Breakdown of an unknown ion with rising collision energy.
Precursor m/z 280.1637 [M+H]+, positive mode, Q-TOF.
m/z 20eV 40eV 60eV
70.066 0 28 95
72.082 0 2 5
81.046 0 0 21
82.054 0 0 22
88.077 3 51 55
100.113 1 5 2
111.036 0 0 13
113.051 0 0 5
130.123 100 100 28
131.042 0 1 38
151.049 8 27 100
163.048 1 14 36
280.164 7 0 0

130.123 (C7H16NO+) dominates at low energy and 151.049 (C5H6F3N2+) at high energy.
formula: C12H20F3N3O
smiles: CC(O)CN(Cc1nccn1CC(F)(F)F)C(C)C
